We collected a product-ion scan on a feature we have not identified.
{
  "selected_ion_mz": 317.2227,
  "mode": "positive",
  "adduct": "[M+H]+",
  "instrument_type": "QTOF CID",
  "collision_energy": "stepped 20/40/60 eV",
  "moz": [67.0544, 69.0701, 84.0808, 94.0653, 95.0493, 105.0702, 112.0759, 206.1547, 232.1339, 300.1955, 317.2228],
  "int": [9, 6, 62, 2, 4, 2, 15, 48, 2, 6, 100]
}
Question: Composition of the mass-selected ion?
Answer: C19H29N2O2+
Question: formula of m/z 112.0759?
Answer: C6H10NO+
Question: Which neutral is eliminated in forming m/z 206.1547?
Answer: C6H9NO
Question: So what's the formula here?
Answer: C19H28N2O2
Question: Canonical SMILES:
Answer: C1CC(Oc2c(C)cccc2C)CCN1C(=O)C1CCCC1N
